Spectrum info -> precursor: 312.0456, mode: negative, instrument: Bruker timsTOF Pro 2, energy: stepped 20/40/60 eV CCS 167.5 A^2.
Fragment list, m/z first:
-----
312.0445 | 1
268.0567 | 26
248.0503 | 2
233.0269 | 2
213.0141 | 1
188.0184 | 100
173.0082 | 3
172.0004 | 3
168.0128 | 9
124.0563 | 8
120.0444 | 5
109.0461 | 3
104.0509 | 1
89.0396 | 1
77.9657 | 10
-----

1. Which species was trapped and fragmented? [M-H]-
2. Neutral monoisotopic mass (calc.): 313.0533
3. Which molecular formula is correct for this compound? C12H12FN3O4S
4. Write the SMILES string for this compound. Cc1cccc(S(=O)(=O)Nc2cc(C(=O)O)n(C)n2)c1F
